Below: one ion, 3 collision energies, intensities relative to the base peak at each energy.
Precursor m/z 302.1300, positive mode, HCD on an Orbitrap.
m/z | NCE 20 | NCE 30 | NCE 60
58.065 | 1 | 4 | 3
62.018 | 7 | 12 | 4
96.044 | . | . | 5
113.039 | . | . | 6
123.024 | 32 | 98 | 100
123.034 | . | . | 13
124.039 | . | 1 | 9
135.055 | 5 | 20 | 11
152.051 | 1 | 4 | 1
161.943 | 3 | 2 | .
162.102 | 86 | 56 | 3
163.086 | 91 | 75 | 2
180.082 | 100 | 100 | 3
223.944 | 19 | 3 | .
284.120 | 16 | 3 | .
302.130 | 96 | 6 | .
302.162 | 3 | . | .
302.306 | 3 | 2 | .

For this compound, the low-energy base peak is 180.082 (C10H11FNO+) and the high-energy base peak is 123.024 (C7H4FO+).
Identify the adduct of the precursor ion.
[M+H]+
Note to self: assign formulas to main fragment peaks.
284.120 C16H15FN3O+; 180.082 C10H11FNO+; 163.086 C9H11N2O+; 162.102 C9H12N3+; 135.055 C7H7N2O+; 123.024 C7H4FO+
Best-fit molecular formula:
C16H16FN3O2
Structure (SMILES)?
O=C(NCCCNC(=O)c1ccccn1)c1ccc(F)cc1
